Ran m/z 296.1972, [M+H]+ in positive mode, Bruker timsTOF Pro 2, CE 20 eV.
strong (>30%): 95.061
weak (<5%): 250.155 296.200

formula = C15H25N3O3
precursor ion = C15H26N3O3+
fragments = 95.061 C5H7N2+
rdbe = 5
smiles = CCOC1(C)CCN(C(=O)COCc2ccnn2C)CC1
name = 1-(4-ethoxy-4-methylpiperidin-1-yl)-2-[(1-methyl-1H-pyrazol-5-yl)methoxy]ethan-1-one
